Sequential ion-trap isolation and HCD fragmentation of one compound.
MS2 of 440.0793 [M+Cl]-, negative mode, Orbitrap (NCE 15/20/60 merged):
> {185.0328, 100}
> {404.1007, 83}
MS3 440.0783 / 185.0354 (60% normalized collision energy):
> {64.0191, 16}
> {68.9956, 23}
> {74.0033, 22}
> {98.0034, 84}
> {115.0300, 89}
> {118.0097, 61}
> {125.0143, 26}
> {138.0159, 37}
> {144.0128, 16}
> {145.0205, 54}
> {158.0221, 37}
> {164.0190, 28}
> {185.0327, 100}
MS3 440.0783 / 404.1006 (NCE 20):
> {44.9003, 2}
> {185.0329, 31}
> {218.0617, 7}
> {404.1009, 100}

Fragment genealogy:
C20H15ClF4N3O2-, minus C10H10ClF4N gives C10H5N2O2-
C20H15ClF4N3O2-, minus ClH gives C20H14F4N3O2-
Formula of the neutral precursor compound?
C20H15F4N3O2
Predicted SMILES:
c12ccc(F)cc1ccn2CC(C)(O)C(=O)Nc1ccc(C#N)c(C(F)(F)F)c1
Putative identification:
(R)-UT-155
